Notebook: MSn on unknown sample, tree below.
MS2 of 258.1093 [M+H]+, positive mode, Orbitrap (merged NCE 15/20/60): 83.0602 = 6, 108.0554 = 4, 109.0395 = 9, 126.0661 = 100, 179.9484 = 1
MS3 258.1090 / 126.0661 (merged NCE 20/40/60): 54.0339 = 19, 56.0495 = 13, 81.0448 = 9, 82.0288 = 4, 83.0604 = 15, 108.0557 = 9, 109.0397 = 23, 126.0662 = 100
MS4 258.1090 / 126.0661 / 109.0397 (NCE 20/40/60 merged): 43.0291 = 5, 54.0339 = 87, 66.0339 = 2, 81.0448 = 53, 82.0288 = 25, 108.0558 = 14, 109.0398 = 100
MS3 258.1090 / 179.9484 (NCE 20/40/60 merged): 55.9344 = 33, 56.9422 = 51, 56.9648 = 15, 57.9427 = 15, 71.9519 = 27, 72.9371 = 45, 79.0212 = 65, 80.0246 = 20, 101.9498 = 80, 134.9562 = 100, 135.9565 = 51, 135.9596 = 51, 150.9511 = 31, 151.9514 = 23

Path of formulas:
C10H16N3O5+, minus C5H8O4 gives C5H8N3O+, minus H3N gives C5H5N2O+
1. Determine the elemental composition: C10H15N3O5
2. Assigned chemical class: Pyrimidine nucleosides
3. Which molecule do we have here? 5-Methylcytidine
4. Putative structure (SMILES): c1(=O)nc(N)c(C)cn1C1OC(CO)C(O)C1O
